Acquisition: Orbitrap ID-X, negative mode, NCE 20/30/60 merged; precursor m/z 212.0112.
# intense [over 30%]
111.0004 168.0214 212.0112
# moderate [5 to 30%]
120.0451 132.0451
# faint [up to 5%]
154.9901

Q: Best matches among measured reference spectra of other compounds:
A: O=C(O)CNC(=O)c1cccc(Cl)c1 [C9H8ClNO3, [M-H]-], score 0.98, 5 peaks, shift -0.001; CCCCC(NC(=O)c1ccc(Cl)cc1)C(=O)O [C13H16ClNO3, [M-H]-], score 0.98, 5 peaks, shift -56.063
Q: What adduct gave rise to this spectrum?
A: [M-H]-
Q: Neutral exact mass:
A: 213.0193
Q: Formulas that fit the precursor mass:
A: C5H6F3N3OS (+0.5 ppm), C7H10ClF2NS (-2.7 ppm), C9H8ClNO3 (-3.7 ppm), C10H3N3O3 (+4.9 ppm); 7 CHNOPSFCl formulas within 5 ppm
Q: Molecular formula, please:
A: C9H8ClNO3
Q: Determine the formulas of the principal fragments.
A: 168.0214 C8H7ClNO-, 132.0451 C8H6NO-, 120.0451 C7H6NO-, 111.0004 C6H4Cl-
Q: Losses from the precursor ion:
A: CO2 (carbon dioxide) to 168.0214
Q: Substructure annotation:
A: carboxylic acid; amide; benzene ring; aryl chloride
Q: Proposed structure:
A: O=C(O)CNC(=O)c1ccc(Cl)cc1
